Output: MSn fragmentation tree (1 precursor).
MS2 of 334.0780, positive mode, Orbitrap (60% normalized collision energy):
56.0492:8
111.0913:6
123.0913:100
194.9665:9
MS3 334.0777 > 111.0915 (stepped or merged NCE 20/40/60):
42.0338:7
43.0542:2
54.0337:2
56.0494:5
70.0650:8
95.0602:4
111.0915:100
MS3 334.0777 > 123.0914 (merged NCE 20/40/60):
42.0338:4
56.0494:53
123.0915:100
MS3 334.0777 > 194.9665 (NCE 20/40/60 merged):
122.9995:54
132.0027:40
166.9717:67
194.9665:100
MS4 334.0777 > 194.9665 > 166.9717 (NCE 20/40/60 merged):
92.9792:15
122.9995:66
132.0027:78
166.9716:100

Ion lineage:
C16H17ClN3OS+ -(C10H6ClNOS)-> C6H11N2+
C16H17ClN3OS+ -(C9H6ClNOS)-> C7H11N2+
C16H17ClN3OS+ -(C7H13N3)-> C9H4ClOS+ -(CO)-> C8H4ClS+
adduct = [M+H]+
formula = C16H16ClN3OS
smiles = n1(C)nc(C)c(CNC(=O)c2sc3ccccc3c2Cl)c1C
